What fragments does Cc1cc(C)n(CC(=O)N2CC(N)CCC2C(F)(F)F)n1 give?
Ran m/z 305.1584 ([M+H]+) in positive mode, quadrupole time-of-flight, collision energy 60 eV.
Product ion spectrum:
Peak m/z: 68.0501 77.0392 79.0548 80.0506 81.0705 82.0658 92.0499 97.0763 109.0765 124.0371 152.0681
INTENSITY: 15 4 14 11 3 15 3 2 100 2 4
ion: [C4H6N+] - - - - [C5H8N+] [C6H6N+] [C5H9N2+] [C6H9N2+] [C4H5F3N+] [C6H9F3N+]
